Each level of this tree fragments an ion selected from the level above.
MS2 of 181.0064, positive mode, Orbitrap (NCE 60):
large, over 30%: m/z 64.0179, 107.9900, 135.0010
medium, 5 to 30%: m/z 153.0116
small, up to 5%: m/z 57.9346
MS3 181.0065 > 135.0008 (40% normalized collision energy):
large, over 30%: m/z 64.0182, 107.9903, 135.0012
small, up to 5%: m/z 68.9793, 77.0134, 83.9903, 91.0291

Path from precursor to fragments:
C7H5N2O2S+ -(CH2O2)-> C6H3N2S+
Adduct: [M+H]+
Formula: C7H4N2O2S
Smiles: c1cc2c(C(=O)O)ncnc2s1
Name: thieno[2,3-d]pyrimidine-4-carboxylic acid
